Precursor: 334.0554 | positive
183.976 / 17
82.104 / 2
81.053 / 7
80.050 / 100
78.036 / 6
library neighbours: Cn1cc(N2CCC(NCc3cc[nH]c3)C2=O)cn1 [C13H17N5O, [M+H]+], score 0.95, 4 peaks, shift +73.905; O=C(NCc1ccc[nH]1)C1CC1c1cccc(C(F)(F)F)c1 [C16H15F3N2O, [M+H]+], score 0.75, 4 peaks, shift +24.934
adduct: [M+H]+
formula: C15H16BrN3O
smiles: O=C1NCCN(Cc2cc[nH]c2)C1c1ccccc1Br
instrument: Bruker timsTOF Pro 2
collision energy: 60 eV
ccs: 162.1
